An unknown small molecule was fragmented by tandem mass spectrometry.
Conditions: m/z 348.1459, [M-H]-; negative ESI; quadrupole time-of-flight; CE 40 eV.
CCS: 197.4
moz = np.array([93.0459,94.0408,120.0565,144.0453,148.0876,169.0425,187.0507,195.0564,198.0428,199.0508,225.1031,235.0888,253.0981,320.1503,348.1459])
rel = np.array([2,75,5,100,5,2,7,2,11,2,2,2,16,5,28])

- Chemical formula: C19H19N5O2
- Identified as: 3-{4-[(pyridazin-3-yl)amino]piperidine-1-carbonyl}-1,2-dihydroisoquinolin-1-one
- Proposed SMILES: O=C(c1cc2ccccc2c(=O)[nH]1)N1CCC(Nc2cccnn2)CC1
